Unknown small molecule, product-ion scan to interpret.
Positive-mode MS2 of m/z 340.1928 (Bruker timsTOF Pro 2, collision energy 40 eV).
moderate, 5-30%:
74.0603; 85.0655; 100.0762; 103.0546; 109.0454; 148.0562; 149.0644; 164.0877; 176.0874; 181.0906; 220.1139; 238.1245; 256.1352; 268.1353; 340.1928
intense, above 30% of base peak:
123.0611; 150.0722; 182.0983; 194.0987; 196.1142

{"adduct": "[M+H]+", "formula": "C18H26FNO4", "groups": "alcohol; tertiary amine; benzene ring; morpholine; aryl fluoride", "smiles": "OC(COC1CCOCC1)CN1CCOC(c2ccc(F)cc2)C1"}
